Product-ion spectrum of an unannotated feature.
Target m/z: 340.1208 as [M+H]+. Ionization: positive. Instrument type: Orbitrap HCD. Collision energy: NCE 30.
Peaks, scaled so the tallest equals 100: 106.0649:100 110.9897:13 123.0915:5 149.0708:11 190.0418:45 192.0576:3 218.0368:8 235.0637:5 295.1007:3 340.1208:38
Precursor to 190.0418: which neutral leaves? C8H10N2O
Which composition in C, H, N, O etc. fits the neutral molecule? C19H18ClN3O
In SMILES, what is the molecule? CC(NC(=O)Cc1cccn1-c1cccc(Cl)c1)c1cccnc1
